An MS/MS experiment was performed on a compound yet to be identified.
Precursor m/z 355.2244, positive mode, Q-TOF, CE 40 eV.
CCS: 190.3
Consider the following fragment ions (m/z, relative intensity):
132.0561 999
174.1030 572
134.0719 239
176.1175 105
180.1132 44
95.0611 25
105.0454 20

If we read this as [M+H]+, the neutral should be 355.2244 - 1.0073 = 354.2171 Da.
formula_candidates=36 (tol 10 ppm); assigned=C19H26N6O; error=+0.9 ppm; rdbe=10
The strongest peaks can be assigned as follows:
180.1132 C9H14N3O+, loss of C10H13N3
176.1175 C10H14N3+, loss of C9H13N3O
174.1030 C10H12N3+, loss of C9H15N3O
134.0719 C7H8N3+, loss of C12H19N3O
132.0561 C7H6N3+, loss of C12H21N3O
Fragment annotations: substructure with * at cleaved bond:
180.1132 *NC1CCCOC1c1cnn(C)c1
176.1175 *Cc1cnc2c(cnn2C(C)C)c1
174.1030 *Cc1cnc2c(cnn2C(C)C)c1
134.0719 *Cc1cnc2c(cnn2*)c1
Formula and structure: C19H26N6O; n1cc2cc(CNC3CCCOC3c3cnn(C)c3)cnc2n1C(C)C
